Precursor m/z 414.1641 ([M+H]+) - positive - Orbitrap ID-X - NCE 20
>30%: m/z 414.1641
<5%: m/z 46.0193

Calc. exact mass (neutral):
413.1573
Formula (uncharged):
C22H24FN3O2S
Precursor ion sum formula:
C22H25FN3O2S+
Can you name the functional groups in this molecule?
sulfone; tertiary amine; benzene ring; pyridine; piperazine; aryl fluoride
Structure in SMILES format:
CCN1CCN(c2c(S(=O)(=O)c3ccc(C)cc3)cnc3ccc(F)cc23)CC1
